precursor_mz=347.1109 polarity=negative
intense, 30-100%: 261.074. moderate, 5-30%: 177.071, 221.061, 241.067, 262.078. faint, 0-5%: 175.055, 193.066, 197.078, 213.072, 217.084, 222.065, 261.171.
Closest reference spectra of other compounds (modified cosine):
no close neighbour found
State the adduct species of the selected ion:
[M-H]-
Formula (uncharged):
C19H18F2O4
Predicted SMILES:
CC(C)(Oc1cc2c(cc1-c1cccc(C(F)F)c1)CCO2)C(=O)O
MS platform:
Bruker timsTOF Pro 2
Energy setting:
stepped 20/40/60 eV
Collision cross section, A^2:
185.8
